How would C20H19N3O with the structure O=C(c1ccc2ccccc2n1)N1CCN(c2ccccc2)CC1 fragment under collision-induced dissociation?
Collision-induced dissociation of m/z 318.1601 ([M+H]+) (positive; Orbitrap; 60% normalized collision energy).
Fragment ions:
mass_to_charge: [120.0806,128.0494,146.0599,147.0916,155.0602,168.0809,195.0917,199.0865]
int: [34,289,999,26,156,25,55,94]
ann: ["C8H10N+","C9H6N+","C9H8NO+","C9H11N2+","C10H7N2+",null,"C13H11N2+","C12H11N2O+"]
